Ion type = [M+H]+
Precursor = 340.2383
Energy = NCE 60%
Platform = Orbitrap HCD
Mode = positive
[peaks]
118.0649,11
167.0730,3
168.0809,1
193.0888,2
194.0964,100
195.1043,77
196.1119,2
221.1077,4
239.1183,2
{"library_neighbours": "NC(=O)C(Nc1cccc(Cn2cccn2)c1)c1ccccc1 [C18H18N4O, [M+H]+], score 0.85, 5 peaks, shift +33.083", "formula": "C21H29N3O", "precursor_ion": "C21H30N3O+", "fragments": "221.1077 C15H13N2+; 195.1043 C14H13N+; 194.0964 C14H12N+; 118.0649 C8H8N+", "class": "Organoheterocyclic compounds > Pyridines and derivatives > Pheniramines", "smiles": "CC(C)N(CCC(C(N)=O)(c1ccccc1)c1ccccn1)C(C)C", "name": "disopyramide"}
